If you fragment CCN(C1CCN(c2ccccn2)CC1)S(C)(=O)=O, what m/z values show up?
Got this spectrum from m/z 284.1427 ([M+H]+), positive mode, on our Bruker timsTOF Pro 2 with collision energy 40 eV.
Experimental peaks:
161.108:17 159.092:5 146.084:3 145.076:5 144.080:2 133.077:26 132.068:2 121.076:3 119.061:4 107.061:100 78.034:11
